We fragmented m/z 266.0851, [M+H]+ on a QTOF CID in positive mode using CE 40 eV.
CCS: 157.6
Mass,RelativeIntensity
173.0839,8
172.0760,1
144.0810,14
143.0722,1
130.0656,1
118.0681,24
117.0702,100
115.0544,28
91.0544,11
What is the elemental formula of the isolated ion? C13H16NO3S+. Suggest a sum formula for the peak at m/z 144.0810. C10H10N+. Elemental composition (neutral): C13H15NO3S. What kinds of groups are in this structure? benzene ring. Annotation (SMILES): CCS(=O)(=O)Cc1coc(-c2ccc(C)cc2)n1.
